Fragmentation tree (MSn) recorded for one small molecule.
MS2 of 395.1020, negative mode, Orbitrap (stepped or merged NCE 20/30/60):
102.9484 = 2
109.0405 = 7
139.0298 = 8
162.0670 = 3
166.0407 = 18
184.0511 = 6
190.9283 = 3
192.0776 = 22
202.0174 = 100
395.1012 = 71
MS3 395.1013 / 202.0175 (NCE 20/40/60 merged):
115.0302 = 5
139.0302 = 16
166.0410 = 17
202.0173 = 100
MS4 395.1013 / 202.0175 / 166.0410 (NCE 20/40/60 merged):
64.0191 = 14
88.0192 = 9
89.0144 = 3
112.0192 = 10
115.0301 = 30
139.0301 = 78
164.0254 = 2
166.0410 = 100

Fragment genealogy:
C19H16ClN6O2-, minus C9H11N3O2 gives C10H5ClN3-, minus ClH gives C10H4N3-
{"adduct": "[M-H]-", "formula": "C19H17ClN6O2", "smiles": "CC(=O)c1cc(C(=O)NC(C)Cn2ccc(-c3ccc(C#N)c(Cl)c3)n2)[nH]n1"}
